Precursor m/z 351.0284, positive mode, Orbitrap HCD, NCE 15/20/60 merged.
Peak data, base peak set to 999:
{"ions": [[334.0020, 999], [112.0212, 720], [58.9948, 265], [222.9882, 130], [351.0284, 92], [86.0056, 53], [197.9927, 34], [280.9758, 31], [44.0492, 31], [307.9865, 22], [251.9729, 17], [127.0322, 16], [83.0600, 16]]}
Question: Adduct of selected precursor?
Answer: [M+H]+
Question: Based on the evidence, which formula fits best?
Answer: C12H10ClF3N4OS
Question: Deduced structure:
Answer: CC(N)c1ncc(C(=O)Nc2cc(C(F)(F)F)c(Cl)cn2)s1
